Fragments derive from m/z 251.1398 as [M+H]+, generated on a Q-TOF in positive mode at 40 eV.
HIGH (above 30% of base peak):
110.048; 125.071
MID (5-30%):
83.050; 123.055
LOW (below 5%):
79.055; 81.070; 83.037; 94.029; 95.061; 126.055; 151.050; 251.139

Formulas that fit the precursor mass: C10H19FN2O4 (-1.4 ppm), C13H18N2O3 (+3.1 ppm), C8H19ClN6O (+6.5 ppm), C13H18F4 (-7.8 ppm); 9 CHNOPSFCl formulas within 10 ppm. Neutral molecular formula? C13H18N2O3. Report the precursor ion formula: C13H19N2O3+. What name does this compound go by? N-(4-methoxypyridin-3-yl)-3-(oxolan-3-yl)propanamide. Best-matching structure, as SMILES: COc1ccncc1NC(=O)CCC1CCOC1.
